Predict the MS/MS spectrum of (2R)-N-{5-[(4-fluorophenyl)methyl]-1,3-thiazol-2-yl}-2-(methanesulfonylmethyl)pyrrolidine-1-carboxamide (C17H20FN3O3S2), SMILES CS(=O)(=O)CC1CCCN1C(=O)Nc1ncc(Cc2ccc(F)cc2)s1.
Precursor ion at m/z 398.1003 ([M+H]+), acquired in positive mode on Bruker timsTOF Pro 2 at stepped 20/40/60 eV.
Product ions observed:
164.075 100
235.034 72
398.101 53
109.046 11
81.001 4
190.054 3
84.082 3
70.066 3
110.061 3
95.017 2
